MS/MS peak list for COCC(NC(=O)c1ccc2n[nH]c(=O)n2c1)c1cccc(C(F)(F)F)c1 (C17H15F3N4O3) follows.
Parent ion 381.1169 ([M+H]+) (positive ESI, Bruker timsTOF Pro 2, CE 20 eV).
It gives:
162.030 (55, C7H4N3O2+), 179.057 (100, C7H7N4O2+), 183.061 (10, C10H9F2O+), 203.068 (94, C10H10F3O+), 349.091 (78, C16H12F3N4O2+), 381.117 (20, C17H16F3N4O3+)
CCS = 191.4
